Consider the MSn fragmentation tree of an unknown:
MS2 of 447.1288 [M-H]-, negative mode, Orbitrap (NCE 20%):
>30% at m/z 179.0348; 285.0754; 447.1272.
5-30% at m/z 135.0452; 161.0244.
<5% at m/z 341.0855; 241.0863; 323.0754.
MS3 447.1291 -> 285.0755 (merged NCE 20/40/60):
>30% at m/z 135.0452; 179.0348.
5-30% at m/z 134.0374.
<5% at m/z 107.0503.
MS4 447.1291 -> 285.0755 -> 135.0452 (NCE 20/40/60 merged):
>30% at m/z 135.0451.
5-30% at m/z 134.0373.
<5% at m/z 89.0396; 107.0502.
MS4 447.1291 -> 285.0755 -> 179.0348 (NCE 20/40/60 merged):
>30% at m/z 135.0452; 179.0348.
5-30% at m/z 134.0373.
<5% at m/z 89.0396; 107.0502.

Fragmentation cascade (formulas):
C22H23O10- -(C6H10O5)-> C16H13O5- -(C8H6O3)-> C8H7O2-
C22H23O10- -(C6H10O5)-> C16H13O5- -(C7H6O)-> C9H7O4-
Q: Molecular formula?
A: C22H24O10
Q: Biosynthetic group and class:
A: Shikimates and Phenylpropanoids > Phenylpropanoids (C6-C3)
Q: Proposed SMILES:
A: C1(Oc2ccccc2COC(=O)C=Cc2ccc(O)c(O)c2)OC(CO)C(O)C(O)C1O
Q: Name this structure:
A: populoside
Q: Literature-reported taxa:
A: Populus ussuriensis, Populus suaveolens, Populus grandidentata
